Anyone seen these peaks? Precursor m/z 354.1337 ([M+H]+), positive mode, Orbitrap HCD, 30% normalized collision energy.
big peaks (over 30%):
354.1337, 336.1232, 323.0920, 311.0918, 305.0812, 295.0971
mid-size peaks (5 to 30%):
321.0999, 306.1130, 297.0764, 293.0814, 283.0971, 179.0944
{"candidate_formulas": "C20H19NO5 (+0.3 ppm), C15H22F3NO3S (-2.3 ppm), C21H20FNOS (+4.1 ppm); 37 CHNOPSFCl formulas within 5 ppm", "formula": "C20H19NO5", "precursor_ion": "C20H20NO5+", "neutral_losses": "H2O (water) to 336.1232, CH5N (methylamine) to 323.0920", "np_class": "Alkaloids / Tyrosine alkaloids", "smiles": "COc1cc2c(cc1O)C1(Cc3ccc4c(c3C1=O)OCO4)N(C)CC2", "name": "Parfumine", "main_family": "Papaveraceae"}
